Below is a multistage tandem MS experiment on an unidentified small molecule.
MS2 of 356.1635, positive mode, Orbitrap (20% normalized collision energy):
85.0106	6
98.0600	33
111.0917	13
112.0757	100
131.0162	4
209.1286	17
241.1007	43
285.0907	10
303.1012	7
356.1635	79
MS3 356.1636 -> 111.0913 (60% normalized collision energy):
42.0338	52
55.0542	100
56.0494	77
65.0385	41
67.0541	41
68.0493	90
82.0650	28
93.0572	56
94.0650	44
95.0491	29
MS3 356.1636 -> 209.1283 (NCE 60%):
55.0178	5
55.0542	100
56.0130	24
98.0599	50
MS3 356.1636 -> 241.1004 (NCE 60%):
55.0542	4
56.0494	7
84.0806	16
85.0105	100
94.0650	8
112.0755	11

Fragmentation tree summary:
C16H26N3O4S+ -(C10H15NO4S)-> C6H11N2+
C16H26N3O4S+ -(C5H9NO2S)-> C11H17N2O2+
C16H26N3O4S+ -(C5H9NO2)-> C11H17N2O2S+
ADDUCT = [M+H]+
FORMULA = C16H25N3O4S
SMILES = O=C(NC1CSC(C(=O)O)C1)C1CCN(C(=O)N2CCCC2)CC1
